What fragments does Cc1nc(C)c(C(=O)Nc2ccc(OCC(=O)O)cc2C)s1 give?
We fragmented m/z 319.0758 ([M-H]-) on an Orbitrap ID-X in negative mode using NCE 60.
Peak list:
mzs = np.array([41.9981, 70.9956, 92.0501, 96.9987, 112.0222, 120.0450, 121.0529, 148.0399])
intensities = np.array([8, 70, 14, 3, 25, 47, 11, 100])
